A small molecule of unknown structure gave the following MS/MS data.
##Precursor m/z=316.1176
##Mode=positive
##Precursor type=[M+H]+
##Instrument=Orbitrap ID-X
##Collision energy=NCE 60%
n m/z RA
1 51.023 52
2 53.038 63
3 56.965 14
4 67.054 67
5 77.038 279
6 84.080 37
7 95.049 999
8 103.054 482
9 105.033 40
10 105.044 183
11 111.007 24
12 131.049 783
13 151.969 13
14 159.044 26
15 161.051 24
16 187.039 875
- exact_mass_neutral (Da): 315.1107
- Formula, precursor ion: C17H18NO5+
- What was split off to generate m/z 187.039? C6H11NO2
- Is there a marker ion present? 84.080 = tetrahydropyridinium (piperidine type), 77.038 = phenyl
- What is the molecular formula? C17H17NO5
- Detected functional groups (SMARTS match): carboxylic acid; amide; benzene ring; piperidine; furan
- SMILES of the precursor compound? O=C(O)C1CCN(C(=O)c2ccc(Oc3ccccc3)o2)CC1
